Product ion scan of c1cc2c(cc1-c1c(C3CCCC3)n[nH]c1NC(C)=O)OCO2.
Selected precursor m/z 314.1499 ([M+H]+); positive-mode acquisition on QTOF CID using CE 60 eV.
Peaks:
{"x": [92.0507,104.0503,119.0613,129.0463,132.0455,146.0713,147.0577,157.0412,160.0401,170.0756,174.0662,187.0531,197.0970,200.0709,204.0777],
 "relInt": [0.22,0.33,0.92,0.56,0.52,0.81,1.00,0.31,0.25,0.37,0.88,0.24,0.28,0.27,0.45],
 "ion": ["","","","C8H5N2+","","C8H8N3+","C8H7N2O+","C9H5N2O+","","","C9H8N3O+","","","","C10H10N3O2+"]}
Collision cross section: 178.3
